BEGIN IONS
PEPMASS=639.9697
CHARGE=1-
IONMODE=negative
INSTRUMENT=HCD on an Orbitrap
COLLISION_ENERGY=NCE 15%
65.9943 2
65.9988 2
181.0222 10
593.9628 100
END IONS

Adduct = [M+HCOO]-
Neutral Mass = 594.9726
Formula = C20H14Cl3F6N3O3S
Rdbe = 11
Smiles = c1c(C2(C(F)(F)F)CC(c3cc(C)c(C(=O)NCC(=O)NCC(F)(F)F)s3)=NO2)cc(Cl)c(Cl)c1Cl
Name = Lotilaner
